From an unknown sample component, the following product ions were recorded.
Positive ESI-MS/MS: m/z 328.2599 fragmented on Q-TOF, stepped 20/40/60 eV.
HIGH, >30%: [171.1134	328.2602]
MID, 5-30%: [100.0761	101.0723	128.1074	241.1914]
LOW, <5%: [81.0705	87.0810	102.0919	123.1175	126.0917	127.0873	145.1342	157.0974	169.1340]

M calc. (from [M+H]+): 328.2599 - 1.0073 = 327.2526 Da
We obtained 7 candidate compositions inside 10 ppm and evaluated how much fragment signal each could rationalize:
C17H33N3O3 +1.3 ppm, 96%
C10H30FN9O2 +6.0 ppm, 15%
C15H32F3N3O +8.8 ppm, 3%
C13H29N9O +9.5 ppm, 37%
C12H31F2N7O -9.8 ppm, 3%
Preferred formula C17H33N3O3 -- +1.3 ppm, RDBE 3, strongest fragment support.
Breaking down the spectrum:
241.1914 C13H25N2O2+, loss of morpholine (C4H9NO)
171.1134 C8H15N2O2+, loss of C9H19NO
128.1074 C7H14NO+, loss of C10H20N2O2
127.0873 C6H11N2O+, loss of C11H23NO2
101.0723 C4H9N2O+, loss of C13H25NO2
100.0761 C5H10NO+, loss of C12H24N2O2; methylene-morpholinium
Substructures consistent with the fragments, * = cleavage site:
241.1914 *CCCNC(=O)NC1CCOC(C(C)(C)C)C1
171.1134 *C(=O)NCCCN1CCOCC1
128.1074 *CCCN1CCOCC1
101.0723 *CCCNC(=O)N*
The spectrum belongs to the C17H33N3O3 compound CC(C)(C)C1CC(NC(=O)NCCCN2CCOCC2)CCO1.
